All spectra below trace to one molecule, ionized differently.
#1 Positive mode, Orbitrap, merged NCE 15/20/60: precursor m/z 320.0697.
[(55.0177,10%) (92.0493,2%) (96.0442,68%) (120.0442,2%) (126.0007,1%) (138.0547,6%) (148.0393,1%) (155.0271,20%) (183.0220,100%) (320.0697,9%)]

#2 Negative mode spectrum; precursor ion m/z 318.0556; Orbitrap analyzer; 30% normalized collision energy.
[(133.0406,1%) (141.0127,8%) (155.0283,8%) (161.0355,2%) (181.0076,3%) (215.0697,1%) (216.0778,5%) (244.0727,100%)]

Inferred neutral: 319.0624 from 320.0697 as [M+H]+, 319.0629 from 318.0556 as [M-H]-
FORMULA: C14H13N3O4S
FRAGMENTS: from the [M-H]- precursor, 155.0283 C6H7N2OS-, 141.0127 C5H5N2OS-
NAME: N-(1,3-benzodioxol-5-yl)-2-[(4-hydroxy-6-methyl-2-pyrimidinyl)sulfanyl]acetamide
SMILES: Cc1cc(=O)nc(SCC(=O)Nc2ccc3c(c2)OCO3)[nH]1
